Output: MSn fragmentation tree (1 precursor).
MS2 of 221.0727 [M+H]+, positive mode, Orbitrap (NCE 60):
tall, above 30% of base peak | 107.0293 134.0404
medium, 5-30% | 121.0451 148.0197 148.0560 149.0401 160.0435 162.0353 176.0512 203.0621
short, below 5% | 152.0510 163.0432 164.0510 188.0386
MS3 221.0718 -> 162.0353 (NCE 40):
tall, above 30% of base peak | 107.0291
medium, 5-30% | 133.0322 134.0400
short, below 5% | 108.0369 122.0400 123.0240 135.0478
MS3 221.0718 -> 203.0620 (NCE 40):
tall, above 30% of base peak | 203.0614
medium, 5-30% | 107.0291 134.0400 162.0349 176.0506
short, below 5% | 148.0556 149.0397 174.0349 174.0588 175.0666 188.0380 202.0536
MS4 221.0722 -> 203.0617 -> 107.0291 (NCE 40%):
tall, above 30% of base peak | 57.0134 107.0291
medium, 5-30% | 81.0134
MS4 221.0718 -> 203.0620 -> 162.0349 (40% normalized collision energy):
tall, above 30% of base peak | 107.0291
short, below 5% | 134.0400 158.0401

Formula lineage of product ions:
C11H10FN2O2+ -(C2H5NO)-> C9H5FNO+
C11H10FN2O2+ -(H2O)-> C11H8FN2O+ -(C4H4N2O)-> C7H4F+
C11H10FN2O2+ -(H2O)-> C11H8FN2O+ -(C2H3N)-> C9H5FNO+
Question: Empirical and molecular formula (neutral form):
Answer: C11H9FN2O2
Question: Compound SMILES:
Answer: Cn1cncc1-c1cc(F)ccc1C(=O)O
